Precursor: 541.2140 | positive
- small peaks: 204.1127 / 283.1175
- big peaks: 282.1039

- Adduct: [2M+Na]+
- Proposed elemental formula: C14H14FN3O
- Precursor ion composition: C28H28F2N6NaO2+
- Give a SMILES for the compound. O=C(c1cc(-c2ccccc2F)n[nH]1)N1CCCC1
- Which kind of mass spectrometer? Bruker timsTOF Pro 2
- CE: 60 eV
- CCS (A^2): 240.5
